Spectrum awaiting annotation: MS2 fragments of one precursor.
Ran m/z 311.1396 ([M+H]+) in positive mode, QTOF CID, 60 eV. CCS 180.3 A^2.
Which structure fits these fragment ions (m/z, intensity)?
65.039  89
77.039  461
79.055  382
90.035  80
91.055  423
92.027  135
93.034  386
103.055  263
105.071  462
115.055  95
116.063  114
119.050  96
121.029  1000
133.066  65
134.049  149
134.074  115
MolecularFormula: C18H18N2O3. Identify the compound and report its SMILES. Cc1cc(C)cc(OCCOc2ccc(-c3nnco3)cc2)c1.
